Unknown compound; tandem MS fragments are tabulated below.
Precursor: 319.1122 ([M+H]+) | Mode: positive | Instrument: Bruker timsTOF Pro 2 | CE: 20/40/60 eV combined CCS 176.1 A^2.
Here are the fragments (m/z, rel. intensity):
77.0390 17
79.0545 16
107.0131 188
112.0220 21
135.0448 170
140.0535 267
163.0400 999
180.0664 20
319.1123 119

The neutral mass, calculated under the [M+H]+ assumption, is 319.1122 - 1.0073 = 318.1049 Da.
Exam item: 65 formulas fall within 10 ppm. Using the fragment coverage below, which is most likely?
C13H19FN2O4S -0.1 ppm, 100%
C16H18N2O3S +3.5 ppm, 100%
C18H16F2O3 -5.7 ppm, 82%
Parsimony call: C16H18N2O3S (+3.5 ppm, RDBE 9) beats C13H19FN2O4S, which covers the fragments equally but needs more heteroatom kinds.
Sub-formulas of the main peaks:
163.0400 C9H7O3+, loss of C7H12N2S
140.0535 C7H10NS+, loss of C9H9NO3
135.0448 C8H7O2+, loss of C8H12N2OS
107.0131 C6H3O2+, loss of C10H16N2OS
Cleaved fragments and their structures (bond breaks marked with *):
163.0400 *C(=O)c1ccc2c(c1)OCCO2
140.0535 *C(CC)c1nc(C)cs1
135.0448 *c1ccc2c(c1)OCCO2
Confirmed: CCC(NC(=O)c1ccc2c(c1)OCCO2)c1nc(C)cs1 (C16H18N2O3S).
